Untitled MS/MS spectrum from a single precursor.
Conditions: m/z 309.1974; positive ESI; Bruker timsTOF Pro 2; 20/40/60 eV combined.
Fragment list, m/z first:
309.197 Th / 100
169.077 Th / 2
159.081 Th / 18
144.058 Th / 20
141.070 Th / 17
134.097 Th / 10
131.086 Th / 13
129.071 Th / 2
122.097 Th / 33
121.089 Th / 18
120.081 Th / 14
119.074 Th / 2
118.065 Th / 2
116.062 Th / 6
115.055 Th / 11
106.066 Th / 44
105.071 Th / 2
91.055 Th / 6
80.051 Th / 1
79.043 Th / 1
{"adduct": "[M+H]+", "formula": "C20H24N2O", "groups": "amide; benzene ring; pyridine", "smiles": "Cc1ccccc1C1CC1C(=O)NCC(C)(C)c1ccncc1"}
